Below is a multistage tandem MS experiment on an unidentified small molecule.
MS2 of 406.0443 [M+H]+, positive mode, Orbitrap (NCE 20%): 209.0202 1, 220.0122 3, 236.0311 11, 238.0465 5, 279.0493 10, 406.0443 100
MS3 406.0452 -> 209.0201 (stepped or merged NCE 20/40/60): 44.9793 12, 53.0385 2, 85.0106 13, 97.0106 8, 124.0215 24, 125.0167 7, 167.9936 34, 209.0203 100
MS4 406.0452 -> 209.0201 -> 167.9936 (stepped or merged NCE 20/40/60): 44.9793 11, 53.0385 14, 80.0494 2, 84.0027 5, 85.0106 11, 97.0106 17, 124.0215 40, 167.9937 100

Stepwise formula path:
C18H17ClN3O2S2+ -(C9H8ClNO2)-> C9H9N2S2+ -(C2H3N)-> C7H6NS2+
Determine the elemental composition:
C18H16ClN3O2S2
Chemical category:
Phenol ethers
Any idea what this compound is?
GNF-Pf-2618
Proposed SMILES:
Cc1nc(-c2nc3c(s2)CN(C(=O)COc2ccc(Cl)cc2)CC3)cs1
